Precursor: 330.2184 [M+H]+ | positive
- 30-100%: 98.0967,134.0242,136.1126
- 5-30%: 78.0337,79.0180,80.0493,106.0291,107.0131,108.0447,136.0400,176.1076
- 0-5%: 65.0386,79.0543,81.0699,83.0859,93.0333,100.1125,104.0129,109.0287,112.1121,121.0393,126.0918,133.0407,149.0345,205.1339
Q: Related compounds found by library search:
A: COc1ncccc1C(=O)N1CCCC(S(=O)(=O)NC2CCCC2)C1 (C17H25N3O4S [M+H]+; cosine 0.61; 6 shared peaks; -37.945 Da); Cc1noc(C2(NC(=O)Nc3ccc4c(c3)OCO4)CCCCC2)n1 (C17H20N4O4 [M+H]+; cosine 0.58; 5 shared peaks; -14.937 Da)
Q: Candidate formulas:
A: C16H28FN3O3 (-1.1 ppm), C19H27N3O2 (+2.4 ppm), C16H31N3O2S (-7.8 ppm), C17H26F3N3 (+9.8 ppm); 20 CHNOPSFCl formulas within 10 ppm
Q: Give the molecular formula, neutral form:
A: C19H27N3O2
Q: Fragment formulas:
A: 136.0400 C7H6NO2+; 134.0242 C7H4NO2+; 108.0447 C6H6NO+; 106.0291 C6H4NO+; 98.0967 C6H12N+
Q: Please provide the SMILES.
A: O=C(c1cncc(C(=O)N2CCCCCC2)c1)N1CCCCCC1
Q: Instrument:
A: Bruker timsTOF Pro 2
Q: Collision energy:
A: 60 eV
Q: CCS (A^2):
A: 189.6
